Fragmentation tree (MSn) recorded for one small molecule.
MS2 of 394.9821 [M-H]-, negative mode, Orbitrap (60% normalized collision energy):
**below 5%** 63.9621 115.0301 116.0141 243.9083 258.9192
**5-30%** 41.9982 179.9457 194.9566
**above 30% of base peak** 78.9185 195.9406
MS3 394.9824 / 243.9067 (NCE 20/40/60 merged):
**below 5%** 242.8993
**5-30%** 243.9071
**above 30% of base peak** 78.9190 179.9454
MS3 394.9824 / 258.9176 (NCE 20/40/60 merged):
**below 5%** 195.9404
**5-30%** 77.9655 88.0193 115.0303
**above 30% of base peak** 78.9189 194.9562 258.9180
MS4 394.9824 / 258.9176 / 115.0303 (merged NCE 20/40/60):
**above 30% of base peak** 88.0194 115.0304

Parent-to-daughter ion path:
C14H12BrN4O3S-, minus C7H9N3O gives C7H3BrNO2S-
C14H12BrN4O3S-, minus C7H8N2O gives C7H4BrN2O2S-
MolecularFormula: C14H13BrN4O3S
Predicted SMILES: c1c(Br)cc(S(=O)(=O)NC(=O)Cc2cnn(C)c2C)cc1C#N
